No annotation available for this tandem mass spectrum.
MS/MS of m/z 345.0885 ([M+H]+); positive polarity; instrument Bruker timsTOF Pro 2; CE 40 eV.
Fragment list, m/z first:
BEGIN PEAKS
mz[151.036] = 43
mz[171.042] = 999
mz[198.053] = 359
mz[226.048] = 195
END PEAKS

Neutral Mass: 344.0806
Formula: C15H15F3N2O2S
Groups: amide, thioether, benzene ring, trifluoromethyl
Smiles: CCC(SCc1coc(-c2ccc(C(F)(F)F)cc2)n1)C(N)=O
Name: 2-[({2-[4-(trifluoromethyl)phenyl]-1,3-oxazol-4-yl}methyl)sulfanyl]butanamide
